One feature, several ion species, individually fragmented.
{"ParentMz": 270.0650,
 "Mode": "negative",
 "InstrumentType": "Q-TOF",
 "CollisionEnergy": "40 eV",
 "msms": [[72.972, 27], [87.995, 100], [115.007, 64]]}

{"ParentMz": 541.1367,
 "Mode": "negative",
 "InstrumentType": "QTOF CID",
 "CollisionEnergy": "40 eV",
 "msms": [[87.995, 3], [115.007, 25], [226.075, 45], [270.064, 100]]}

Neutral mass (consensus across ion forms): 271.0723 from 270.0650 as [M-H]-, 271.0720 from 541.1367 as [2M-H]-
- State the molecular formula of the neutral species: C11H14ClN3O3
- Can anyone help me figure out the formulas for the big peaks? from the [M-H]- precursor, 115.007 C4H4ClN2-
- Structural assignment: Cn1ncc(Cl)c1C(=O)N1CCCC(C(=O)O)C1
